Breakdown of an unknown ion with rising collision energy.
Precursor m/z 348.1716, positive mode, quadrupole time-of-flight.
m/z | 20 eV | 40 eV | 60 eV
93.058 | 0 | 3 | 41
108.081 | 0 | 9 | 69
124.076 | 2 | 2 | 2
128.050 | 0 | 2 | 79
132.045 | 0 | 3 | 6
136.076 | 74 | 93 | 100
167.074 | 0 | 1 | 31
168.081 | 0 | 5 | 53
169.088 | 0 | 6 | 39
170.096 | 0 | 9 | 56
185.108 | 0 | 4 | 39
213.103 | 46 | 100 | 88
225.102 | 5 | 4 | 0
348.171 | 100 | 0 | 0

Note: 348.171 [C21H22N3O2+] is the top peak at low CE, replaced by 136.076 [C8H10NO+] once the energy is high.
ADDUCT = [M+H]+
FRAGMENTS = 213.103 C13H13N2O+; 185.108 C12H13N2+; 170.096 C12H12N+; 169.088 C12H11N+; 168.081 C12H10N+; 167.074 C12H9N+; 136.076 C8H10NO+; 128.050 C9H6N+
FORMULA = C21H21N3O2
SMILES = Cc1cc(C)c(CNC(=O)c2cc(C3CC3)nc3ccccc23)c(=O)[nH]1
NAME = 2-cyclopropyl-N-[(4,6-dimethyl-2-oxo-1,2-dihydropyridin-3-yl)methyl]quinoline-4-carboxamide
